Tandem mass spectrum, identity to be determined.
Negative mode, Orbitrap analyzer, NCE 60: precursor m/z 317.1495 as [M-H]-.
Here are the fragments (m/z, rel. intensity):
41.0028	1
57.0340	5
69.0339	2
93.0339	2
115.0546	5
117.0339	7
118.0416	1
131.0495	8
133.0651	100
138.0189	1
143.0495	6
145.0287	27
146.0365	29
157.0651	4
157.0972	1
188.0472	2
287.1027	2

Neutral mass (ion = [M-H]-): 317.1495 + 1.0073 = 318.1568 Da.
17 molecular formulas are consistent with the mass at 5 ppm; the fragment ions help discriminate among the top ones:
C10H19FN8O3 +1.1 ppm, 81%
C17H22N2O4 -3.7 ppm, 100%
C13H18N8O2 +4.7 ppm, 97%
The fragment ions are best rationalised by C17H22N2O4 (delta -3.7 ppm, RDBE 8).
Which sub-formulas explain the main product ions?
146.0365 C9H6O2-, loss of C8H15N2O2
145.0287 C9H5O2-, loss of C8H16N2O2
143.0495 C10H7O-, loss of C7H14N2O3
133.0651 C9H9O-, loss of C8H12N2O3
131.0495 C9H7O-, loss of C8H14N2O3
117.0339 C8H5O-, loss of C9H16N2O3
115.0546 C9H7-, loss of C8H14N2O4
Product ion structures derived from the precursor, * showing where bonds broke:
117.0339 *C(*)c1ccccc1OC
Final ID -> COc1ccccc1C1C(C(C)=O)=C(O)C(=O)N1CCN(C)C | C17H22N2O4
